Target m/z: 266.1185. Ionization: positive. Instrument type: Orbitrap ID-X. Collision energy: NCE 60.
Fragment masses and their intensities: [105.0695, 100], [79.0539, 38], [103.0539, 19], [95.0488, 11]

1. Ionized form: [M+H-H2O]+
2. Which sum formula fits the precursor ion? C14H17FNO3+
3. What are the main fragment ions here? 105.0695 C8H9+; 103.0539 C8H7+; 79.0539 C6H7+
4. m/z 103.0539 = C8H7+
5. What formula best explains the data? C14H18FNO4
6. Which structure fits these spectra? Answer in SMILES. CC(C)(C)OC(=O)NC(CC(=O)O)c1ccc(F)cc1
